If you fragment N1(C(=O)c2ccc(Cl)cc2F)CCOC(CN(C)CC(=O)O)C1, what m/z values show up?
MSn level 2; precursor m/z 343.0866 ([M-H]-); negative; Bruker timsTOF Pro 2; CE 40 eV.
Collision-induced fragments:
mz,intensity,formula
86.0240,36,C3H4NO2-
88.0397,18,C3H6NO2-
108.9836,3,C6H2Cl-
128.9916,100,C6H3ClF-
183.0072,3,
196.0177,4,
216.0255,3,
Ion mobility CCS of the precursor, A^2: 175.0
